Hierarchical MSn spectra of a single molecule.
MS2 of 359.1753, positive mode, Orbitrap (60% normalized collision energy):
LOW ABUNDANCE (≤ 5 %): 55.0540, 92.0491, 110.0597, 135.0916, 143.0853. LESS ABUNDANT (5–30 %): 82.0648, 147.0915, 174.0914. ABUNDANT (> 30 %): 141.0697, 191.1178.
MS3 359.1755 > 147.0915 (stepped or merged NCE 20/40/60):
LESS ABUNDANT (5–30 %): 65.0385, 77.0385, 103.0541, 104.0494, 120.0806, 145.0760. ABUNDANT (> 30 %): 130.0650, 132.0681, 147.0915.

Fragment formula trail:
C23H23N2O2+ -(C14H12O2)-> C9H11N2+
1. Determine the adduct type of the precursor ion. [M+H]+
2. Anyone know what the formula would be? C23H22N2O2
3. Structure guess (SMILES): c1ccc2cccc(CC(=O)Nc3cccc(N4CCCCC4=O)c3)c2c1
